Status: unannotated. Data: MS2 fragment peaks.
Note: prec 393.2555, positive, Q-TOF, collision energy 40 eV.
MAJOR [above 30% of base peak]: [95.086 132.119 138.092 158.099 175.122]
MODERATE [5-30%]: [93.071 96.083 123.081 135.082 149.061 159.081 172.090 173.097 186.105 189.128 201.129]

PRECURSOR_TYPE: [M+H]+
Exact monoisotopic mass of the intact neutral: 392.2475
Give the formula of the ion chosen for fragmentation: C22H34FN2O3+
Fragment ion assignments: 158.099 C8H13FNO+; 132.119 C7H15FN+; 95.086 C7H11+
Which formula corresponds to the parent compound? C22H33FN2O3
Degree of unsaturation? 7
functional_groups: methoxy; urea; benzene ring; piperidine
Putative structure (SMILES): COc1ccc(C)cc1C1(CNC(=O)N2CCCC(CCF)C2)CCOCC1
